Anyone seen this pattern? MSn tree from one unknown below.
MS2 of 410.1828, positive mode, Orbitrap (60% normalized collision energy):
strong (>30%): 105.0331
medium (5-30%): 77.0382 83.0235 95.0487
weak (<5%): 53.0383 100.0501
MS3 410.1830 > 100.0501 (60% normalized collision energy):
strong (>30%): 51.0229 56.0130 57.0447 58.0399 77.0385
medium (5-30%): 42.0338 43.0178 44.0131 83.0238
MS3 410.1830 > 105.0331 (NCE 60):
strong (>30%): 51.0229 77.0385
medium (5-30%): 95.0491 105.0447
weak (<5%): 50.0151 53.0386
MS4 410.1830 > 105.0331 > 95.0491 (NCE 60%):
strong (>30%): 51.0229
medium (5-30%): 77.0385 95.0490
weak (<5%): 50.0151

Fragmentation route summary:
C21H24N5O4+ -(C14H19N5O3)-> C7H5O+
Adduct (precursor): [M+H]+. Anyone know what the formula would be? C21H23N5O4. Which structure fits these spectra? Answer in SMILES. CCOc1cc(Nc2nc(=O)[nH]nc2C)c(OCC)cc1NC(=O)c1ccccc1.
